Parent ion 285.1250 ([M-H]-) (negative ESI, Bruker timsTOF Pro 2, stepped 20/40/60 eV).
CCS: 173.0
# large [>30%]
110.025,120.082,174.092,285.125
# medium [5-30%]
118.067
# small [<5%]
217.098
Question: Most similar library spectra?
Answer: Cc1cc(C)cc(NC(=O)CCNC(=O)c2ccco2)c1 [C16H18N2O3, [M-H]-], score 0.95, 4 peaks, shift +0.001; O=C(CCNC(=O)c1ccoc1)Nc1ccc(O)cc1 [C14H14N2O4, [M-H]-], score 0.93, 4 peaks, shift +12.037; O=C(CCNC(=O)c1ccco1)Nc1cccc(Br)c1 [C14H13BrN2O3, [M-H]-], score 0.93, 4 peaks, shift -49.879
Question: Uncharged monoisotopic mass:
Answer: 286.1317
Question: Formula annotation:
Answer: C16H18N2O3
Question: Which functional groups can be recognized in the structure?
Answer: amide; benzene ring; furan
Question: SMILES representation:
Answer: Cc1ccc(NC(=O)CCNC(=O)c2ccco2)cc1C
